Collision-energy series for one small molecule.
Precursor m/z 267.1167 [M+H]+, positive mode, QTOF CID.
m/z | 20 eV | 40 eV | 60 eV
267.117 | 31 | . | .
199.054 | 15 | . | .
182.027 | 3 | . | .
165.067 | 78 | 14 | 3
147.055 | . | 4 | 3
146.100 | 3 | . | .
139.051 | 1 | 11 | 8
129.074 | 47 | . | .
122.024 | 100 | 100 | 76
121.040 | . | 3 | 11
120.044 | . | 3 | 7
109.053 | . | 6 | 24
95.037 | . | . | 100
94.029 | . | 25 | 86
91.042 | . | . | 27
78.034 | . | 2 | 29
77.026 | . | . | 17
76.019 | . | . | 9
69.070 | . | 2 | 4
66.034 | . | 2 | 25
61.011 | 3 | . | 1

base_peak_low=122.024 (C6H4NO2+); base_peak_high=95.037 (C5H5NO+)
formula	C13H18N2O2S
smiles	Oc1ccc(C(=O)NCCSC2CCCC2)cn1
